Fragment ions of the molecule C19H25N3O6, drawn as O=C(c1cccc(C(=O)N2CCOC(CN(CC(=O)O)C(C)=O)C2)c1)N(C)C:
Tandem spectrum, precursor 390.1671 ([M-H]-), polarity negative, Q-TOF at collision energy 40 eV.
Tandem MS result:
STRONG, over 30%: [348.156,148.077,235.109,192.067,72.045]
MEDIUM, 5 to 30%: [233.092,205.098]
WEAK, up to 5%: [74.024,197.094,204.089,217.099,146.061,249.087,86.024,191.084,243.113]
Ion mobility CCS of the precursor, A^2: 187.7
